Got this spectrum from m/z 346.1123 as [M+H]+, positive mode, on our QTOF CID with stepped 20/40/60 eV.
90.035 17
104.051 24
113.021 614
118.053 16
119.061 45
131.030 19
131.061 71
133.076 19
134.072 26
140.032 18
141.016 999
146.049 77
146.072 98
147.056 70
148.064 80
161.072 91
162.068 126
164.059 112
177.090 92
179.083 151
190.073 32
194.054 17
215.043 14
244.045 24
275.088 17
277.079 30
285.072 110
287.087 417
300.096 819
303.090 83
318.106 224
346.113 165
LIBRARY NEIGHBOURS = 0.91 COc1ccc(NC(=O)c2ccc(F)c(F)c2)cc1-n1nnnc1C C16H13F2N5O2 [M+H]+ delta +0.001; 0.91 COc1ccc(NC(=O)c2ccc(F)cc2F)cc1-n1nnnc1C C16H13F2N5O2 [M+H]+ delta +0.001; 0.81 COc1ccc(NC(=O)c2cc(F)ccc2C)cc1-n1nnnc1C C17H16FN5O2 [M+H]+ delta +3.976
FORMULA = C16H13F2N5O2
FRAGMENTS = 190.073 C8H8N5O+, 141.016 C7H3F2O+, 113.021 C6H3F2+
SMILES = COc1ccc(NC(=O)c2cc(F)cc(F)c2)cc1-n1nnnc1C
